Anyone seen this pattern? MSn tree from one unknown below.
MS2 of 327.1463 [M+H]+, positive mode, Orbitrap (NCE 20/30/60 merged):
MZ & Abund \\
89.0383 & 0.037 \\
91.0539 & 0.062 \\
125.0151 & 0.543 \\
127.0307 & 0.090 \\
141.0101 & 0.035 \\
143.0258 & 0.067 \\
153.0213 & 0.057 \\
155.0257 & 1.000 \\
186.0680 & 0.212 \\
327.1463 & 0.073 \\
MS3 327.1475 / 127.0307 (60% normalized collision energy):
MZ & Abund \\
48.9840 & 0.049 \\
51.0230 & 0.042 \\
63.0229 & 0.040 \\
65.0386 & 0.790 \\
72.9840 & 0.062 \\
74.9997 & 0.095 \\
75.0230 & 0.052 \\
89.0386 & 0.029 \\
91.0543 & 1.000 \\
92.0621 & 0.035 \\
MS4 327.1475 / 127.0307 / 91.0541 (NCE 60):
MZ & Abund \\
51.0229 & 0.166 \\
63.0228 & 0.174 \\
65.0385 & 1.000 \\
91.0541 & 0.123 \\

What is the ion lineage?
C16H24ClN2O3+, minus C9H16N2O3 gives C7H8Cl+, minus ClH gives C7H7+
What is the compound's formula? C16H23ClN2O3
Output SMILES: COc1ccc(Cl)cc1CN(C)C(=O)NC1CCCOCC1
